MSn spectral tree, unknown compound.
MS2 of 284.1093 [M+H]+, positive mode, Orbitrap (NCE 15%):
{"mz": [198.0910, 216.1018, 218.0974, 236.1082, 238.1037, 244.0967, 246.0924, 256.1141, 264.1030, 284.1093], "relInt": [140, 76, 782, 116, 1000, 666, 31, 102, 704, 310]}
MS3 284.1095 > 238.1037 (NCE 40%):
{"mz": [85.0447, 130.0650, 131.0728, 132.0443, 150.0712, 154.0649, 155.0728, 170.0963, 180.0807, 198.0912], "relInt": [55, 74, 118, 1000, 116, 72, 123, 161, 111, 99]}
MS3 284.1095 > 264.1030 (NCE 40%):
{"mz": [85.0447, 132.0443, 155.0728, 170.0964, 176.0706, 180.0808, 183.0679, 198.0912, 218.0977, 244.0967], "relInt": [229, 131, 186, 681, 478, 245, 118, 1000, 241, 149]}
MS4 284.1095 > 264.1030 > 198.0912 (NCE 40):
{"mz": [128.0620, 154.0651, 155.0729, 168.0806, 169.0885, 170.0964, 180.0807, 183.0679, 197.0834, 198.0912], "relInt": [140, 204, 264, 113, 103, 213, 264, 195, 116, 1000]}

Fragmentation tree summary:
C14H16F2NO3+ -(CH2O2)-> C13H14F2NO+
C14H16F2NO3+ -(FH)-> C14H15FNO3+ -(CH3FO2)-> C13H12NO+
1. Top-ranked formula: C14H15F2NO3
2. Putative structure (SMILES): c1ccc(CC(=O)O)cc1NC(=O)C1(C(C)(F)F)CC1
